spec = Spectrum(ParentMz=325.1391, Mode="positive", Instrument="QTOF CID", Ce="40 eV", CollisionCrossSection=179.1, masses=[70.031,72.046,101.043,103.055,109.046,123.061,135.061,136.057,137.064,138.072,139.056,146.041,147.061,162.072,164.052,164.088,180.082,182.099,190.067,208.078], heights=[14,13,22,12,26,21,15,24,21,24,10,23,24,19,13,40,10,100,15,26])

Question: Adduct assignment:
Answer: [M+H]+
Question: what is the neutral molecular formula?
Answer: C16H21FN2O2S
Question: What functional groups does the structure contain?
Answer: urea, thioether, benzene ring, morpholine, aryl fluoride
Question: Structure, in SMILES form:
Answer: O=C(NC1CCSCC1)N1CCOC(c2cccc(F)c2)C1
